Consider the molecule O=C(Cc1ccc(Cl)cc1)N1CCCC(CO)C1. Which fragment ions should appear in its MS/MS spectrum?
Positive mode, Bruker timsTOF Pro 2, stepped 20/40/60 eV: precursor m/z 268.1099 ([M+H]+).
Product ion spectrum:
**HIGH [> 30 %]** 98.097 [C6H12N+], 116.108 [C6H14NO+], 125.016 [C7H6Cl+], 268.110 [C14H19ClNO2+]
**MID [5–30 %]** 89.039 [C7H5+], 99.000
**LOW [≤ 5 %]** 250.100 [C14H17ClNO+]
